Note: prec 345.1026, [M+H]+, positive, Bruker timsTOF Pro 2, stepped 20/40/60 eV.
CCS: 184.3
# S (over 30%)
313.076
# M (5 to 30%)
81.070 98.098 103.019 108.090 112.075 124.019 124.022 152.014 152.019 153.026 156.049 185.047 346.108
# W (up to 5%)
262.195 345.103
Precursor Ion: C16H17N4O3S+
Fragments: 313.076 C15H13N4O2S+; 124.022 C6H6NS+; 103.019 C7H3O+
Neutral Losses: CH4O (methanol) to 313.076
Formula: C16H16N4O3S
Groups: amide, methoxy, benzene ring, thiazole
Smiles: COC(C)c1nc(C)c(-c2nc(-c3ccc(C(N)=O)cc3)no2)s1
